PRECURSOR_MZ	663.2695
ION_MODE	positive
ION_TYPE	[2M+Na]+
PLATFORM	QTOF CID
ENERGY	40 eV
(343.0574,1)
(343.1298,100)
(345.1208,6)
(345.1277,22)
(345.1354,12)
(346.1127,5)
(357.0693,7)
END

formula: C16H21ClN4O
fragments: 343.1298 C16H21ClN4NaO+
